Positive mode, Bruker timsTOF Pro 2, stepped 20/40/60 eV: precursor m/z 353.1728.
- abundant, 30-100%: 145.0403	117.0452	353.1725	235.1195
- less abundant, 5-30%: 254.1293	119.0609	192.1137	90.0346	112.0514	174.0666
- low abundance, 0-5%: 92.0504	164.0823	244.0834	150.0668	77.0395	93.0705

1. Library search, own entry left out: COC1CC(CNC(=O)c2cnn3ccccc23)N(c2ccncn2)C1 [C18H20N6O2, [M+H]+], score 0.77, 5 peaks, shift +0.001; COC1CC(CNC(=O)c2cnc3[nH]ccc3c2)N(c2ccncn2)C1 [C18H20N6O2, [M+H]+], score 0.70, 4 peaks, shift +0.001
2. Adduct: [M+H]+
3. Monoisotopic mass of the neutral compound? 352.1648
4. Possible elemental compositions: C18H20N6O2 (+2.1 ppm), C15H24N6O2S (-7.4 ppm), C15H21F5N4 (-8.8 ppm); 58 CHNOPSFCl formulas within 10 ppm
5. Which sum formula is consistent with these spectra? C18H20N6O2
6. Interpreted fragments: 235.1195 C11H15N4O2+, 145.0403 C8H5N2O+, 117.0452 C7H5N2+
7. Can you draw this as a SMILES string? Cn1c(C2C(C3CC3)CCN2C(=O)c2ncc3ccccn23)n[nH]c1=O
